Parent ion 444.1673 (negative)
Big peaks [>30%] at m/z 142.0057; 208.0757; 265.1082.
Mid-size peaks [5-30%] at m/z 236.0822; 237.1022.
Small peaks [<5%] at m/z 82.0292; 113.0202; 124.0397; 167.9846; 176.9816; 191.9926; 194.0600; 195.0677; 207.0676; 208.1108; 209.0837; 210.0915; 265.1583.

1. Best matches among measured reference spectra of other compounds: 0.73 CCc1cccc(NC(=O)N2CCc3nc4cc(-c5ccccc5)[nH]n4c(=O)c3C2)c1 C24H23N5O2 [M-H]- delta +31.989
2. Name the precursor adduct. [M-H]-
3. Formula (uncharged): C24H23N5O4
4. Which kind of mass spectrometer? Orbitrap ID-X
5. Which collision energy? 60% (normalized)
